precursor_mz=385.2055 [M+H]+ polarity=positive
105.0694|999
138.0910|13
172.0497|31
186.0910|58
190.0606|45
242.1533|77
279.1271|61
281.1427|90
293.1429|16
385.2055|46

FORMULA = C21H28N4OS
SMILES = Cc1ccc(CN(Cc2cc(=O)n3nc(C(C)C)sc3n2)CC(C)C)cc1
INSTRUMENT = Orbitrap ID-X
COLLISION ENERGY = 30% (normalized)
